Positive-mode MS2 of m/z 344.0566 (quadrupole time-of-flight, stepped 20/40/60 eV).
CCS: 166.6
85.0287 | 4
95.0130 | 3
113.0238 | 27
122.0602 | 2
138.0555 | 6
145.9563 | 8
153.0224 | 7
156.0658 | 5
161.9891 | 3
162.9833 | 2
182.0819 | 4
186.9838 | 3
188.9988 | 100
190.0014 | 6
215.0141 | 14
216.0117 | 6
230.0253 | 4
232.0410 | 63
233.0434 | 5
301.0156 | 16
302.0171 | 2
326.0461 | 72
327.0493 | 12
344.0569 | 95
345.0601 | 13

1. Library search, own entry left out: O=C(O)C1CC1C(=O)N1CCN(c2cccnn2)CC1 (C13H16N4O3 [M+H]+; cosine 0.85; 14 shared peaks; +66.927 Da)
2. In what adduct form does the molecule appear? [M+H]+
3. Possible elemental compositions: C14H15Cl2N3O3 (+0.8 ppm), C8H18ClF3N3O2PS (-1.4 ppm), C10H15F6NOS2 (-1.8 ppm), C12H12Cl2FN7 (-6.4 ppm), C12H16F3NO3S2 (-8.9 ppm); 107 CHNOPSFCl formulas within 10 ppm
4. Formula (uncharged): C14H15Cl2N3O3
5. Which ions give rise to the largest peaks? 326.0461 C14H14Cl2N3O2+; 301.0156 C12H11Cl2N2O3+; 232.0410 C9H12Cl2N3+; 216.0117 C8H8Cl2N3+; 215.0141 C9H9Cl2N2+; 188.9988 C7H7Cl2N2+; 145.9563 C5H2Cl2N+; 113.0238 C5H5O3+
6. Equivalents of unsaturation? 8
7. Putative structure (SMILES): O=C(O)C1CC1C(=O)N1CCN(c2ncc(Cl)cc2Cl)CC1
8. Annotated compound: 2-[4-(3,5-dichloropyridin-2-yl)piperazine-1-carbonyl]cyclopropane-1-carboxylic acid
